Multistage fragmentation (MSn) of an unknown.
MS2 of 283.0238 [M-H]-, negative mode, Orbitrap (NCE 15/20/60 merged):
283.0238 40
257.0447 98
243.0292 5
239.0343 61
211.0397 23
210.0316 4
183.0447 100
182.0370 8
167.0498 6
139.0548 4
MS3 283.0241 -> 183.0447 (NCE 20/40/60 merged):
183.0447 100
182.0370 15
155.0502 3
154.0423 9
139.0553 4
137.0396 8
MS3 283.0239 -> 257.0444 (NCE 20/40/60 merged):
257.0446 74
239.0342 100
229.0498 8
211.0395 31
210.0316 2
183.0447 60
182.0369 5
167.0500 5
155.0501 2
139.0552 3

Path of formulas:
C15H7O6- -(C3O4)-> C12H7O2-
Formula	C15H8O6
Np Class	Polyketides > Polycyclic aromatic polyketides
Name	Rhein
Smiles	Oc1cc(C(=O)O)cc2c1C(=O)c1c(O)cccc1C2=O
